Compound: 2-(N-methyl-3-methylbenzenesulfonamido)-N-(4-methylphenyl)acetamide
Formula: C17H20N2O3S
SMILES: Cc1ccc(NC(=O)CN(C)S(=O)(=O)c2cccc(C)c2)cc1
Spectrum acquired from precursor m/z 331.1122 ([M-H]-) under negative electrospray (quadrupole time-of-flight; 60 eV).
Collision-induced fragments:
Peak m/z	RelativeIntensity
63.9633	100
91.0556	65
92.9889	5
93.9967	29
106.0671	9
107.0507	49
120.0824	40
155.0180	67
184.0444	19
196.1098	3
197.1162	2
